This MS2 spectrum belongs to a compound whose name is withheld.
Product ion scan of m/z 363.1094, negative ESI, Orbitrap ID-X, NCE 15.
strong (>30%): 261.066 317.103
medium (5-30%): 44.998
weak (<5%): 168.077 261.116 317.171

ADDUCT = [M+HCOO]-
FORMULA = C10H18N6O4S
SMILES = CNS(=O)(=O)N1CCN(C(=O)Cn2ncn(C)c2=O)CC1
